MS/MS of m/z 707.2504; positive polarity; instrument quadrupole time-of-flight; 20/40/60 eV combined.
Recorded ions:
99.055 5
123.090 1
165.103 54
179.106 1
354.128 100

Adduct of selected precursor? [2M+H]+. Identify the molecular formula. C16H20FN3O3S. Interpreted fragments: 354.128 C16H21FN3O3S+; 165.103 C9H13N2O+; 99.055 C4H7N2O+. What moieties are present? sulfonamide; benzene ring; aryl fluoride. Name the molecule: 5-fluoro-2-methyl-N-[(1S,3R)-3-[(5-methyl-1,3,4-oxadiazol-2-yl)methyl]cyclopentyl]benzene-1-sulfonamide. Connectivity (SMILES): Cc1nnc(CC2CCC(NS(=O)(=O)c3cc(F)ccc3C)C2)o1.
